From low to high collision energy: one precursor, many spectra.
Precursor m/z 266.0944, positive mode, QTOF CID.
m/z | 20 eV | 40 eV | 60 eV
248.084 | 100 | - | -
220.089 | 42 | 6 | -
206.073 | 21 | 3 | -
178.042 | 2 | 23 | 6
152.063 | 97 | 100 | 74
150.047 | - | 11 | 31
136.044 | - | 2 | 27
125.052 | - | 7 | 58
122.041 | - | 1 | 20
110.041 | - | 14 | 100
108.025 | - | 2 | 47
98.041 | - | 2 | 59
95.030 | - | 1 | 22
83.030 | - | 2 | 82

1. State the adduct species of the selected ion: [M+H]+
2. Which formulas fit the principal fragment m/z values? 248.084 C12H11FN3O2+, 220.089 C11H11FN3O+, 206.073 C10H9FN3O+, 178.042 C8H5FN3O+, 152.063 C7H7FN3+, 150.047 C7H5FN3+, 136.044 C7H5FN2+
3. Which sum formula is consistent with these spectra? C12H12FN3O3
4. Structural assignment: c1(NC(=O)CCCC(=O)O)n[nH]c2cc(F)ccc12
